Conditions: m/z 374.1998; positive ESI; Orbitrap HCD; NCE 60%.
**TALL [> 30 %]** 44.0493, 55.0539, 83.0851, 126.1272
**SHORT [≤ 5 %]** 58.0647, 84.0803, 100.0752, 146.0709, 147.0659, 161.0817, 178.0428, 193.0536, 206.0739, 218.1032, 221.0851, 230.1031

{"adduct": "[M+H]+", "formula": "C19H27N5OS", "smiles": "CN(Cc1nc(-c2ccc(N3CCSCC3)nc2)no1)C1CCCCC1"}
